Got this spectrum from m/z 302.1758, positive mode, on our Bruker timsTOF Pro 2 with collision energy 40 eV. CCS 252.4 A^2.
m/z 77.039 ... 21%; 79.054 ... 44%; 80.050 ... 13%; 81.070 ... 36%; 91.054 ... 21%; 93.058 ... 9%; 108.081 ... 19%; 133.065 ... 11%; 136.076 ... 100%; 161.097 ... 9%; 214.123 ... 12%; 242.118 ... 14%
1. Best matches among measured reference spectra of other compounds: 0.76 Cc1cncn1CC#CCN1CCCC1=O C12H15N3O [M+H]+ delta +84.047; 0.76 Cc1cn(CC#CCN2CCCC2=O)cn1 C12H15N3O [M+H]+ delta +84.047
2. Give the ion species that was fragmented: [M+H]+
3. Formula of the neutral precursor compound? C18H23NO3
4. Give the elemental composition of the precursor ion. C18H24NO3+
5. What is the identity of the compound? 4-{4-[(4,5,6,7-tetrahydro-1,2-benzoxazol-3-yl)methoxy]phenyl}butan-2-ol
6. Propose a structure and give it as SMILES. CC(O)CCc1ccc(OCc2noc3c2CCCC3)cc1
